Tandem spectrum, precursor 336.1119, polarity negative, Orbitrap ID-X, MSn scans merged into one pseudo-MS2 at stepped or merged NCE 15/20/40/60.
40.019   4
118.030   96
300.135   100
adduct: [M+Cl]-
formula: C16H19N3O3
precursor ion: C16H19ClN3O3-
fragments: 300.135 C16H18N3O3-, 40.019 C2H2N-
neutral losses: ClH (hydrogen chloride) to 300.135
smiles: CC1(C)CC(NC(=O)c2cc(-c3ccccc3O)n[nH]2)CO1
